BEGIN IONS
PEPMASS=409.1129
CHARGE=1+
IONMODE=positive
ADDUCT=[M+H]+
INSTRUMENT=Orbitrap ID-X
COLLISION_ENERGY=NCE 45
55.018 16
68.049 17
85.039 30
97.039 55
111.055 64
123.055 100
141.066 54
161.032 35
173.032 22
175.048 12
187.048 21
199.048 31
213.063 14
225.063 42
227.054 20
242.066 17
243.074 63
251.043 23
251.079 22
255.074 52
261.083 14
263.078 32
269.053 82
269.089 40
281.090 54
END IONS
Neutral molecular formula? C18H15F3N4O4. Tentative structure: O=C1C=CN(c2c(F)cc(N3CC(CNc4ccon4)OC3=O)c(F)c2F)CC1. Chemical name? Contezolid.
